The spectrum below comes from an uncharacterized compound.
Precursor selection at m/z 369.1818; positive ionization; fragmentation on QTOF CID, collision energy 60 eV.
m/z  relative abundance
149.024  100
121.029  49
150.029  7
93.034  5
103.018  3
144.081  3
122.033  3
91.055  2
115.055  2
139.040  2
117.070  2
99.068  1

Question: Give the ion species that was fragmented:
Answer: [M+H]+
Question: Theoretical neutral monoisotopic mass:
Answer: 368.1736
Question: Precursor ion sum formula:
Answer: C21H25N2O4+
Question: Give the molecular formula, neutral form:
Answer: C21H24N2O4
Question: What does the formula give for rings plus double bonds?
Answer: 11
Question: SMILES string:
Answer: CN(CC1OCCN(C)C1c1ccccc1)C(=O)c1ccc(C(=O)O)cc1
